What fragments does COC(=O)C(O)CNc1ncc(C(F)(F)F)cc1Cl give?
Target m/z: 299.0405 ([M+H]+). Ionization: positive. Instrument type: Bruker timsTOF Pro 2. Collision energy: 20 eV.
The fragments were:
Masse 239.020 Int. 100
Masse 299.041 Int. 74
Masse 267.015 Int. 8
Masse 197.009 Int. 7
Masse 209.009 Int. 4
Masse 103.040 Int. 4
Masse 281.030 Int. 3
Collision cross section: 156.9
